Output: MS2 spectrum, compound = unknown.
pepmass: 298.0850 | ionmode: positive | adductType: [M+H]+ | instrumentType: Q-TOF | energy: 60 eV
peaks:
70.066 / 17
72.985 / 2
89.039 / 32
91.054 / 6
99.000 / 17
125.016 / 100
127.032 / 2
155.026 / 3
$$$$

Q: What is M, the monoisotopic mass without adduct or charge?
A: 297.0768
Q: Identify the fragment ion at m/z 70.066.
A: C4H8N+
Q: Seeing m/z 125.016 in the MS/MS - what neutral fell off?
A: C7H11NO4
Q: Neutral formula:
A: C14H16ClNO4
Q: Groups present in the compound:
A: carboxylic acid; amide; methoxy; benzene ring; pyrrolidine; aryl chloride
Q: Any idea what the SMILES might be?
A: COc1cccc(Cl)c1CC(=O)N1CCCC1C(=O)O
